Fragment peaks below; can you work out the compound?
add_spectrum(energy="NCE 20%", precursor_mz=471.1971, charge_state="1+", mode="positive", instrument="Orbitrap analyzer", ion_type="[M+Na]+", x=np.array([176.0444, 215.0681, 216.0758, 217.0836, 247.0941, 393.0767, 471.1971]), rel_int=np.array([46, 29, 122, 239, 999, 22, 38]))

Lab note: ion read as [M+Na]+, so M = 471.1971 - 22.9892 = 448.2079 Da.
Even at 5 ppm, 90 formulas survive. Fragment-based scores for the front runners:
C21H32N6OS2 0.0 ppm, 98%
C21H24N10O2 -1.1 ppm, 98%
C22H31F3O6 +1.4 ppm, 98%
C20H28N6O6 +1.9 ppm, 98%
C24H32O8 -4.1 ppm, 98%
Result: C24H32O8 (-4.1 ppm, RDBE 9). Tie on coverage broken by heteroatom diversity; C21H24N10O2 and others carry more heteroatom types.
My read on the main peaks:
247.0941 C12H16NaO4+, loss of C12H16O4
217.0836 C11H14NaO3+, loss of C13H18O5
216.0758 C11H13NaO3+, loss of C13H19O5
176.0444 C8H9NaO3+, loss of C16H23O5
Identity: Isoasatone A, C24H32O8, structure C=CCC12C=C(OC)C(=O)C(OC)(OC)C1C1C(C=CC)=CC2(OC)C(=O)C1(OC)OC.
Mirror-image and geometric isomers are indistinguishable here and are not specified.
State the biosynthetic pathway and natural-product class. Shikimates and Phenylpropanoids; Lignans; Neolignans
